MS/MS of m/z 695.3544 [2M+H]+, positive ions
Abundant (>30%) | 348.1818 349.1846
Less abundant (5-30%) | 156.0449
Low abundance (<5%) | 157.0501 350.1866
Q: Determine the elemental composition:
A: C20H21N5O
Q: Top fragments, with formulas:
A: 348.1818 C20H22N5O+, 156.0449 C10H6NO+
Q: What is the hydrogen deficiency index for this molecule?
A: 13
Q: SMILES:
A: c1ccnc2c(C(=O)N3CCC(Nc4ccc(C)nn4)CC3)cccc12
Q: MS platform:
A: Bruker timsTOF Pro 2
Q: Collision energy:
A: stepped 20/40/60 eV
